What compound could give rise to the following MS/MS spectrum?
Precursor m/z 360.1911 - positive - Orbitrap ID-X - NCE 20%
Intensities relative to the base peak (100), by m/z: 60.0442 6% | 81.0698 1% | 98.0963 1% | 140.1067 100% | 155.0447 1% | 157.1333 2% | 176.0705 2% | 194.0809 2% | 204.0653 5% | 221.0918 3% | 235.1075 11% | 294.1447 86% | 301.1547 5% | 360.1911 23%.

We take [M+H]+, so the intact neutral weighs 360.1911 - 1.0073 = 359.1838 Da.
Entry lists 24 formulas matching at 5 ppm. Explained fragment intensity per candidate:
C17H27F2N3OS -1.3 ppm, 99%
C19H25N3O4 -1.9 ppm, 100%
C10H27FN7O4P -2.2 ppm, 97%
C12H25N9O2S -3.8 ppm, 90%
C14H28F3N3O2S -4.5 ppm, 97%
Parsimony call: C19H25N3O4 (-1.9 ppm, RDBE 9) beats C17H27F2N3OS, which covers the fragments equally but needs more heteroatom kinds.
Interpreting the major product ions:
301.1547 C17H21N2O3+, loss of C2H5NO
294.1447 C14H20N3O4+, loss of C5H6
235.1075 C12H15N2O3+, loss of C7H11NO
204.0653 C11H10NO3+, loss of C8H16N2O
140.1067 C8H14NO+, loss of C11H12N2O3
60.0442 C2H6NO+, loss of C17H20N2O3
Interpreted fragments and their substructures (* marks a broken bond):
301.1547 *C1CCC(NC(=O)CN2C(=O)C3C4C=CC(C4)C3C2=O)CC1
294.1447 *C1C(=O)N(CC(=O)NC2CCC(NC(C)=O)CC2)C(=O)C1*
204.0653 *C(=O)CN1C(=O)C2C3C=CC(C3)C2C1=O
140.1067 *C1CCC(NC(C)=O)CC1
The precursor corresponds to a C19H25N3O4 species with structure CC(=O)NC1CCC(NC(=O)CN2C(=O)C3C4C=CC(C4)C3C2=O)CC1.
